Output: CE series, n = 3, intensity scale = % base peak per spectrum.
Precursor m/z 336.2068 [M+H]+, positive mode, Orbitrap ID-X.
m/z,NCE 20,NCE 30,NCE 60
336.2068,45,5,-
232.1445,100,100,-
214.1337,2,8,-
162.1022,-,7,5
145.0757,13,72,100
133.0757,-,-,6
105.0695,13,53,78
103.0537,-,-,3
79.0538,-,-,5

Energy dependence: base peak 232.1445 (C13H18N3O+) at low CE -> 145.0757 (C9H9N2+) at high CE.
{"formula": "C21H25N3O", "smiles": "O=C(NCCc1nc2ccccc2n1C(C)c1ccccc1)C(C)C"}
